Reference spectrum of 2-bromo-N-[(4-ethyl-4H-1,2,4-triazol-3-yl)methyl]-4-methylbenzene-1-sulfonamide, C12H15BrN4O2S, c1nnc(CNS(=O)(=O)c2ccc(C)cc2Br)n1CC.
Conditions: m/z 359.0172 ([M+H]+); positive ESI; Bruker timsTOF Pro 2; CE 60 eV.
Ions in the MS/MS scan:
70.040 20
82.041 21
89.040 50
90.048 100
97.052 14
98.070 5
110.070 7
142.950 4
168.962 8
168.967 10
168.971 6
170.963 46
CCS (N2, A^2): 171.3
